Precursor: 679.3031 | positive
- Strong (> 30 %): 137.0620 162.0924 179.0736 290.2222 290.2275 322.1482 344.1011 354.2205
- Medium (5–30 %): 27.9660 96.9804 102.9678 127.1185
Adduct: [2M+H]+
Formula: C20H21NO4
Fragments: 162.0924 C10H12NO+
Groups: carboxylic acid, amide, methoxy, benzene ring
Smiles: COc1cccc(C(CC(=O)O)NC(=O)C2CCc3ccccc32)c1
Instrument: Bruker timsTOF Pro 2
Collision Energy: 40 eV
Ccs: 251.2
